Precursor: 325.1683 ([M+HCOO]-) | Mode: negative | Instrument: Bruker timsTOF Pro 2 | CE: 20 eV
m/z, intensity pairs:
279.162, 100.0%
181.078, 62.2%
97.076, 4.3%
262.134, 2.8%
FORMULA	C14H21FN4O
FRAGMENTS	279.162 C14H20FN4O-; 97.076 C5H9N2-
NAME	N-[2-({amino[(2-methylpropyl)amino]methylidene}amino)ethyl]-4-fluorobenzamide
SMILES	CC(C)CNC(N)=NCCNC(=O)c1ccc(F)cc1
